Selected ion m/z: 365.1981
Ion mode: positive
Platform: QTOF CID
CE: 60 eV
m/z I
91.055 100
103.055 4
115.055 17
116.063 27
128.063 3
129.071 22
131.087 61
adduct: [M+H]+
fragments: 131.087 C10H11+; 129.071 C10H9+; 116.063 C9H8+; 115.055 C9H7+; 91.055 C7H7+
formula: C21H24N4O2
rdbe: 12
smiles: C1CN(C(=O)C2(c3ccccc3C)CC2)CCN1c1ncccc1C(N)=O
